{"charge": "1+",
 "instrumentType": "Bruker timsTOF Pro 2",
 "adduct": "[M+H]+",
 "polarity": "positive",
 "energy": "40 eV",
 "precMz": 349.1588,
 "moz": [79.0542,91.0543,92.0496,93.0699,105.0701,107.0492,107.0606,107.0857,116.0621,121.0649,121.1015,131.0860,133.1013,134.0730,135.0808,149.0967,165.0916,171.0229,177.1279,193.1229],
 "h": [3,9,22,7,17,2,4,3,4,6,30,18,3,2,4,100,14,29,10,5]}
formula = C18H24N2O3S
smiles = CCOc1cc(C)c(S(=O)(=O)NCc2ccccn2)cc1C(C)C
